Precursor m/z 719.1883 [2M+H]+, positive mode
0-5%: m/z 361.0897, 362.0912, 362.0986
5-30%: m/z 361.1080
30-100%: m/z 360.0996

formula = C15H16F3N3O2S
instrument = Bruker timsTOF Pro 2
collision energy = 20 eV
ccs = 248.5
